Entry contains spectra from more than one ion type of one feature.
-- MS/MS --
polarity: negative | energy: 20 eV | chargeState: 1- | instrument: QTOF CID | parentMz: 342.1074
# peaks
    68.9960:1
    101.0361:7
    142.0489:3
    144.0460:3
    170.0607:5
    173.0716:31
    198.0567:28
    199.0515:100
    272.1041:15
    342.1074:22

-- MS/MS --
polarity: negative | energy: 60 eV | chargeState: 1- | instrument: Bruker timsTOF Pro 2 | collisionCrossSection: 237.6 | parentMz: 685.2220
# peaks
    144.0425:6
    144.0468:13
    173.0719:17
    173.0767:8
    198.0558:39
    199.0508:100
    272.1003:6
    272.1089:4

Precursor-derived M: 343.1147 from 342.1074 as [M-H]-, 343.1146 from 685.2220 as [2M-H]-.
formula: C15H16F3N3O3
fragments: from the [2M-H]- precursor, 272.1003 C15H12F2N3-, 199.0508 C11H7N2O2-, 173.0719 C10H9N2O-
smiles: CN(CC(O)C(F)(F)F)C(=O)NCc1cc(=O)[nH]c2ccccc12
name: 3-methyl-1-[(2-oxo-1,2-dihydroquinolin-4-yl)methyl]-3-(3,3,3-trifluoro-2-hydroxypropyl)urea
